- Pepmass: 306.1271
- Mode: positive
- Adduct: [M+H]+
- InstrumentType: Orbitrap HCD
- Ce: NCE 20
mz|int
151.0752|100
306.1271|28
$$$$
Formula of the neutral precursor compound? C15H19N3O2S
Give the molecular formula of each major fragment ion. 151.0752 C9H11O2+
Structure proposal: COc1ccc(CNc2nc(SC)ncc2C)c(OC)c1
